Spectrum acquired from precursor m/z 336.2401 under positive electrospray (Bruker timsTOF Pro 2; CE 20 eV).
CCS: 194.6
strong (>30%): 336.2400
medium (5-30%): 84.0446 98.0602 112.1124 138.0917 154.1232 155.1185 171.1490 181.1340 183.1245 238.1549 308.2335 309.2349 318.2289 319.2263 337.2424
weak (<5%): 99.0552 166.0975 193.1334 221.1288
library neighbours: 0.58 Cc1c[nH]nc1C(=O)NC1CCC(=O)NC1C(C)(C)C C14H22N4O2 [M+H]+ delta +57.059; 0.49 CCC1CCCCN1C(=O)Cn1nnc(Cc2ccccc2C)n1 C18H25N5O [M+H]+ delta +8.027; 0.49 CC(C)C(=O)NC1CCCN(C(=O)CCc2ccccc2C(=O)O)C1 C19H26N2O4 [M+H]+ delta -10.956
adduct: [M+H]+
formula: C17H29N5O2
fragments: 318.2289 C17H28N5O+, 183.1245 C8H15N4O+, 155.1185 C8H15N2O+, 154.1232 C9H16NO+, 138.0917 C8H12NO+
smiles: CC(C)CCn1cc(C(=O)NC2CCC(=O)NC2C(C)(C)C)nn1
name: N-[(2S,3R)-2-tert-butyl-6-oxopiperidin-3-yl]-1-(3-methylbutyl)-1H-1,2,3-triazole-4-carboxamide
